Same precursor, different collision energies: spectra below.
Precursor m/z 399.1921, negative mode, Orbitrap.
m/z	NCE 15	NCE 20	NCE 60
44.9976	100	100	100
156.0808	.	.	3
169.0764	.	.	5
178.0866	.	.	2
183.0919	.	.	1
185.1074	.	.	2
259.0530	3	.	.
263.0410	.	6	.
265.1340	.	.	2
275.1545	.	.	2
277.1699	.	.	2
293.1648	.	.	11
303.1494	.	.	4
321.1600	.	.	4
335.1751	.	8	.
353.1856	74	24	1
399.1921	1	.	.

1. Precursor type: [M+HCOO]-
2. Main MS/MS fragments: 353.1856 C21H25N2O3-, 293.1648 C19H21N2O-, 44.9976 CHO2-
3. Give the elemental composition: C21H26N2O3
4. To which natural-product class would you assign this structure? Alkaloids > Tryptophan alkaloids > Yohimbine-like alkaloids
5. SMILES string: COC(=O)C1C(O)CCC2CN3CCc4c([nH]c5ccccc45)C3CC21
6. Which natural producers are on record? Catharanthus roseus, Rauvolfia serpentina, Uncaria callophylla, among others
